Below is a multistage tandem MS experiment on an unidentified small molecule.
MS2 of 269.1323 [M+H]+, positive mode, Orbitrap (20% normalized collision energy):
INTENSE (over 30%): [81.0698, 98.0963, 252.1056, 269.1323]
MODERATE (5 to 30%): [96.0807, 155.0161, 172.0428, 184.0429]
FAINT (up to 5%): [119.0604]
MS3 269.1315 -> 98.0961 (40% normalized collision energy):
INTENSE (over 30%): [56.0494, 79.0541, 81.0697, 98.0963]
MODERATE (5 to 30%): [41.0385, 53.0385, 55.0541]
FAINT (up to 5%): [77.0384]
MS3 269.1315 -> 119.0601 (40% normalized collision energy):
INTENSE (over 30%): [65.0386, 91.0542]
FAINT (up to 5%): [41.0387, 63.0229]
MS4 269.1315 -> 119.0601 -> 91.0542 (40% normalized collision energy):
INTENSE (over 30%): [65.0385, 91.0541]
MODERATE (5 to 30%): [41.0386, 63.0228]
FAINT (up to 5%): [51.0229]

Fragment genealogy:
C13H21N2O2S+ -(C7H9NO2S)-> C6H12N+
1. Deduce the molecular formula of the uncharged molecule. C13H20N2O2S
2. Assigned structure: Cc1ccc(S(=O)(=O)NC2CCCCC2N)cc1
